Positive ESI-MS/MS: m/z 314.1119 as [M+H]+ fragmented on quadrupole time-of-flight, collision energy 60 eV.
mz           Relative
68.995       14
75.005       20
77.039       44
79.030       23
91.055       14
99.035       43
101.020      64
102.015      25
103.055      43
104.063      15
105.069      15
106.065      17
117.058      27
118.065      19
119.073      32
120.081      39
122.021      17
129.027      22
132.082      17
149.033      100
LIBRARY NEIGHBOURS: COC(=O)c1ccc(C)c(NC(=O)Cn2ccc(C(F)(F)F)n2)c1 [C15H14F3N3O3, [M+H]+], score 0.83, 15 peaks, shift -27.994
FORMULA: C14H14F3N3O2
SMILES: O=C(Cn1ccc(C(F)(F)F)n1)Nc1ccc(CCO)cc1
